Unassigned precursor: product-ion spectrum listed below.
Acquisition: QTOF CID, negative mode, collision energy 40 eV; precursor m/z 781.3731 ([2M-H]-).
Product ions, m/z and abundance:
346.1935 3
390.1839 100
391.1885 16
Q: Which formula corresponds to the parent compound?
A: C20H26FN3O4
Q: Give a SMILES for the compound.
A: O=C(O)CN1CCCCC(N2CCC(C(=O)Nc3ccc(F)cc3)CC2)C1=O
